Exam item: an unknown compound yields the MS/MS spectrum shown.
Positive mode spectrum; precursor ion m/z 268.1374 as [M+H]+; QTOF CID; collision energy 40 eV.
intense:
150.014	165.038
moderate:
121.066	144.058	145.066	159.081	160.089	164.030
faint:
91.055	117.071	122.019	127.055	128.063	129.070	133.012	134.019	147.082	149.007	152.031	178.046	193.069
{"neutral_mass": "267.1293", "precursor_ion": "C14H22NO2S+", "fragments": "165.038 C9H9OS+, 160.089 C11H12O+, 150.014 C8H6OS+", "formula": "C14H21NO2S", "rdbe": "5", "groups": "alcohol; methoxy; secondary amine; thioether; benzene ring", "smiles": "COc1ccc2c(c1)C(NCC(C)O)CCCS2"}
